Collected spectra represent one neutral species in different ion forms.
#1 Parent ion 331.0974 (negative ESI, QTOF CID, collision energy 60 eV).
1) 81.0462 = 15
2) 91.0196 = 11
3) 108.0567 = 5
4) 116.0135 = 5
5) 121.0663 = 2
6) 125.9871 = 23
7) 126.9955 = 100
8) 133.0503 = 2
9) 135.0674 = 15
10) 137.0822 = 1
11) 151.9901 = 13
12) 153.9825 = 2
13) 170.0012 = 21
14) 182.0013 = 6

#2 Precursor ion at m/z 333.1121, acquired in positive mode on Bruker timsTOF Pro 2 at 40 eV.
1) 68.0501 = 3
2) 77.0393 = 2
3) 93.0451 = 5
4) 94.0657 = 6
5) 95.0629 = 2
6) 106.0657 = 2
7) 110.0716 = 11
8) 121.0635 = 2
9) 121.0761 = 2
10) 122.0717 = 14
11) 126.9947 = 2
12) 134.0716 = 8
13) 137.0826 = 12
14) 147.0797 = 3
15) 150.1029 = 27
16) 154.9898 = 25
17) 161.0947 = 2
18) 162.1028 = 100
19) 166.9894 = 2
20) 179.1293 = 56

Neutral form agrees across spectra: 332.1047 from 331.0974 as [M-H]-, 332.1048 from 333.1121 as [M+H]+.
Chemical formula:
C16H17ClN4O2
MS2 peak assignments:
from the [M+H]+ precursor, 179.1293 C9H15N4+; 162.1028 C9H12N3+; 154.9898 C7H4ClO2+; 150.1029 C8H12N3+; 122.0717 C6H8N3+
Structure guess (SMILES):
O=C(NCc1nnc(C2CC2)n1C1CC1)c1cc(Cl)ccc1O
